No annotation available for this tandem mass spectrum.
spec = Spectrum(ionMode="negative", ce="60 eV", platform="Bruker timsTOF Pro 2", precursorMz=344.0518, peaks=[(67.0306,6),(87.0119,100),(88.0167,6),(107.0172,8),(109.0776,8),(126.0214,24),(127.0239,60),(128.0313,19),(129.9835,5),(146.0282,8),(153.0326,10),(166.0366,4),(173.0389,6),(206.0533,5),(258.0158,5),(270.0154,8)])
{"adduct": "[M-H]-", "precursor_ion": "C13H12F2N3O4S-", "formula": "C13H13F2N3O4S", "name": "2,6-difluoro-4-[1-(propan-2-yl)-1H-pyrazole-4-sulfonamido]benzoic acid", "smiles": "CC(C)n1cc(S(=O)(=O)Nc2cc(F)c(C(=O)O)c(F)c2)cn1"}
